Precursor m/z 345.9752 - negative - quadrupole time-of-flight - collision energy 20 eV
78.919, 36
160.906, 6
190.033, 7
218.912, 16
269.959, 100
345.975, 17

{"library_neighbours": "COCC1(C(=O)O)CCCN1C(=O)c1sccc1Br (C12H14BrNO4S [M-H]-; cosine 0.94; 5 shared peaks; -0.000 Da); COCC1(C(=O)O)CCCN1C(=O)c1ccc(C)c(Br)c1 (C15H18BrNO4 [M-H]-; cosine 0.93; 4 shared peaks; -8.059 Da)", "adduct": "[M-H]-", "formula": "C12H14BrNO4S", "diagnostic_ions": "78.919 = bromide", "smiles": "COCC1(C(=O)O)CCCN1C(=O)c1cc(Br)cs1"}
